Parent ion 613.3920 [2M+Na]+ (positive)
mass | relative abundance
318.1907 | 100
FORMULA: C14H25N5O2
INSTRUMENT: Bruker timsTOF Pro 2
COLLISION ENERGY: stepped 20/40/60 eV
CCS: 259.4
